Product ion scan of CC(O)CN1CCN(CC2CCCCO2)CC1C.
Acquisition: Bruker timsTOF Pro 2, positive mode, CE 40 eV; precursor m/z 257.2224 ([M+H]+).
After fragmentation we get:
# m/z|I|Ion
257.223|0.55|C14H29N2O2+
242.200|0.23|C13H26N2O2+
197.166|1.00|C11H21N2O+
171.151|0.19|C9H19N2O+
156.139|0.68|C9H18NO+
156.127|0.37|C8H16N2O+
142.124|0.23|C8H16NO+
139.124|0.22|C8H15N2+
111.092|0.52|C6H11N2+
102.092|0.44|C5H12NO+
84.082|0.44|C5H10N+
81.070|0.23|C6H9+
